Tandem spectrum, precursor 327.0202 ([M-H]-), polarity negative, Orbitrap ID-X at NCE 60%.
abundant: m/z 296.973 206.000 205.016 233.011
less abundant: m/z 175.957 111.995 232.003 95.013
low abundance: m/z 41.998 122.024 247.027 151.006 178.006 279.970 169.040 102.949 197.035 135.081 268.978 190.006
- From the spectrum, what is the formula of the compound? C13H13ClN2O4S
- What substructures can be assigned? methoxy; aniline nitrogen; sulfonamide; benzene ring; pyridine; aryl chloride
- Canonical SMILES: COc1ccc(OC)c(NS(=O)(=O)c2ccc(Cl)nc2)c1
